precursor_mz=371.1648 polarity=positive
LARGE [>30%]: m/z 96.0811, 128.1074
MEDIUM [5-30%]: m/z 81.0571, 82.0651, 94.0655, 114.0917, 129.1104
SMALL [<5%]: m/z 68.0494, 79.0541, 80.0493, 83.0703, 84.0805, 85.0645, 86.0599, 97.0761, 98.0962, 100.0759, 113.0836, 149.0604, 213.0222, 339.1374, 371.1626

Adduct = [M+H]+
Neutral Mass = 370.1562
Formula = C17H26N2O5S
Fragments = 128.1074 C7H14NO+, 114.0917 C6H12NO+, 96.0811 C6H10N+
Smiles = COC1CC(CN(C)S(=O)(=O)c2cc(C(=O)O)c(C)cc2C)N(C)C1
Instrument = Bruker timsTOF Pro 2
Collision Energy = 40 eV
Ccs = 182.2
